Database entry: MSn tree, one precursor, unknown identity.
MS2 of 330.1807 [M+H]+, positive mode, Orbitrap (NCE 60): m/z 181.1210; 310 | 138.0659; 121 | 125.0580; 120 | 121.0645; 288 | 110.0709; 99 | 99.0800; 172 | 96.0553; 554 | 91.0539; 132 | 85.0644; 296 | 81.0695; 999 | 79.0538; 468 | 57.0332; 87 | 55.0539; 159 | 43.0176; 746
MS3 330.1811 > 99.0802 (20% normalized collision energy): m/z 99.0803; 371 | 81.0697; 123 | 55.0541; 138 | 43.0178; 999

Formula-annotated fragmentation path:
C18H24N3O3+ -(C12H13N3O2)-> C6H11O+
Formula: C18H23N3O3
Smiles: Cc1ccccc1OCC(=O)Nc1cnn(CC2CCCCO2)c1
